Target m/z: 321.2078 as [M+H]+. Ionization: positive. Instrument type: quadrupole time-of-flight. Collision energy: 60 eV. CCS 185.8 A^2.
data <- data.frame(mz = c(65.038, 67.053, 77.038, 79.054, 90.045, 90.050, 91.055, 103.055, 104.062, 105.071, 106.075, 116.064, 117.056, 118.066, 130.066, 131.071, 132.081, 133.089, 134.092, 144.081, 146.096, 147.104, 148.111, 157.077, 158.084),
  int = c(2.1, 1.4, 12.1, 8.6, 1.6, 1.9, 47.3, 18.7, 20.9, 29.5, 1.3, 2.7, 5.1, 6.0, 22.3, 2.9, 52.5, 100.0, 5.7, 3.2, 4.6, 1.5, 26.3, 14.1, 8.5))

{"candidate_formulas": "C20H24N4 (+1.3 ppm), C16H29FO5 (+1.9 ppm), C17H25FN4O (-2.2 ppm), C19H28O4 (+5.5 ppm), C16H30ClFN2O (-8.0 ppm); 18 CHNOPSFCl formulas within 10 ppm", "formula": "C20H24N4", "smiles": "CN(C)CC(NCc1ccc(-n2ccnc2)cc1)c1ccccc1"}
